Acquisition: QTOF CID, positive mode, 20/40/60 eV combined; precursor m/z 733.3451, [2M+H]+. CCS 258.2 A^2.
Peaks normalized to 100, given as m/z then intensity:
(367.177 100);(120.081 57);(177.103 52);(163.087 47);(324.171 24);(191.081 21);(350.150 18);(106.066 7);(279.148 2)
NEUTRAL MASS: 366.1692
PRECURSOR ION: C40H45N8O6+
FRAGMENTS: 367.177 C20H23N4O3+; 324.171 C19H22N3O2+; 177.103 C10H13N2O+; 163.087 C9H11N2O+; 120.081 C8H10N+
DIAGNOSTIC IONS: 120.081 = phenylalanine immonium
FORMULA: C20H22N4O3
RDBE: 12
GROUPS: amide; lactam; urea; benzene ring
SMILES: NC(=O)NC(Cc1ccccc1)C(=O)NC1CCN(c2ccccc2)C1=O
